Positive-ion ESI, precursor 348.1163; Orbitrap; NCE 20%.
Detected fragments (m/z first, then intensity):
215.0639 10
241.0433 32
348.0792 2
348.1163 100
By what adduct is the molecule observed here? [M+H]+
Monoisotopic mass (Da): 347.1092
Composition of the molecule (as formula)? C20H17N3OS
Assign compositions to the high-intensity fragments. 241.0433 C13H9N2OS+, 215.0639 C12H11N2S+
Suggested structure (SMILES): Cc1ccccc1NC(=O)c1cc2c(C)nn(-c3ccccc3)c2s1
